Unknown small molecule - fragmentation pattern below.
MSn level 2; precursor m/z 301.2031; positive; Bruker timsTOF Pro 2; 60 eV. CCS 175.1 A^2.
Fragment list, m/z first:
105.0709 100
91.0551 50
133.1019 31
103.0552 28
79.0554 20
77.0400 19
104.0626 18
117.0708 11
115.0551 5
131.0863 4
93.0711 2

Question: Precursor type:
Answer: [M+H]+
Question: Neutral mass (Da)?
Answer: 300.1950
Question: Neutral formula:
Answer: C17H24N4O
Question: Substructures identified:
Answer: alcohol, tertiary amine, benzene ring, pyrrolidine
Question: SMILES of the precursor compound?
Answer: CCCc1cccc(CN2CCC(O)(Cn3ccnn3)C2)c1
